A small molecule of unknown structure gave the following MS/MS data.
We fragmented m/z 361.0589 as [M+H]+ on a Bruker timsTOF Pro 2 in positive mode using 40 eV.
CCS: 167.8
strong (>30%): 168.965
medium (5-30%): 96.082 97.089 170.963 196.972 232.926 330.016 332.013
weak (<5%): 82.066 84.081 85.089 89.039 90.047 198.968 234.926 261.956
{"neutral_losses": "CH5N (methylamine) to 330.016", "formula": "C14H21BrN2O2S", "smiles": "CNCC1CCN(S(=O)(=O)c2cccc(C)c2Br)CC1"}
